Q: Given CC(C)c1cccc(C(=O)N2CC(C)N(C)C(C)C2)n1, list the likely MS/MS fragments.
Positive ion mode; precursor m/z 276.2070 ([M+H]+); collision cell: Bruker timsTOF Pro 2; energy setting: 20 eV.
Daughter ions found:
{"peak_list": [[258.1968, 1.00], [205.1339, 0.87], [219.1496, 0.59], [276.2073, 0.39], [245.1654, 0.07], [120.0813, 0.06], [148.0760, 0.03], [187.1235, 0.03]]}
Collision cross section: 168.3
